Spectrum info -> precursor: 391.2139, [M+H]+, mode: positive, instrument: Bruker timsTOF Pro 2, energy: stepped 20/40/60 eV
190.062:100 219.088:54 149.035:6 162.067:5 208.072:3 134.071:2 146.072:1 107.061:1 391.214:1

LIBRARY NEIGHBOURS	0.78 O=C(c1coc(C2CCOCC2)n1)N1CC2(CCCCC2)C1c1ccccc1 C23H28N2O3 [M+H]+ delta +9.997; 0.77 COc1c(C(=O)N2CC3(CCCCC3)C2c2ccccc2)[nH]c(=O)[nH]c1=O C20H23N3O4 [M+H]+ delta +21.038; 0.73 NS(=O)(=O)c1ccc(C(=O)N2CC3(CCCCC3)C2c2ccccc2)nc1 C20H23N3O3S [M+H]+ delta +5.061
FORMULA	C23H26N4O2
FRAGMENTS	219.088 C10H11N4O2+; 190.062 C9H8N3O2+; 162.067 C8H8N3O+
GROUPS	amide; benzene ring; pyridine; pyrazole
SMILES	Cn1cc(C(=O)N2CC3(CCCCC3)C2c2ccccc2)c(=O)c2cnn(C)c21
